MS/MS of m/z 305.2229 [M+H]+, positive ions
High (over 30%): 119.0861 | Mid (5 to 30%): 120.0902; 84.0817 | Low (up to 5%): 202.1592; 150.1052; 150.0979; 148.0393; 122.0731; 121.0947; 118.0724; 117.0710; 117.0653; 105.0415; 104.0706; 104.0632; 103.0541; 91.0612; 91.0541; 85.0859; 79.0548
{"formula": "C18H28N2O2", "smiles": "CCN(CC(=O)O)C1CCN(C(C)c2cccc(C)c2)CC1", "instrument": "Bruker timsTOF Pro 2", "collision_energy": "40 eV", "ccs": "169.7"}
